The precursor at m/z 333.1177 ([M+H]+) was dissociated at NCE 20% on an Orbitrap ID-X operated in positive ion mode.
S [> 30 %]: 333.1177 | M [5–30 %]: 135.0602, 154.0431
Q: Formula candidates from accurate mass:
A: C15H19ClF2N2O2 (+0.3 ppm), C16H17FN4OS (-0.9 ppm), C13H15F3N4O3 (+2.4 ppm); 37 CHNOPSFCl formulas within 5 ppm
Q: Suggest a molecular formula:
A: C16H17FN4OS
Q: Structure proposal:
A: C1(NC(=O)C2(c3ccc(F)cc3)CC2)CN(c2nnc(C)s2)C1
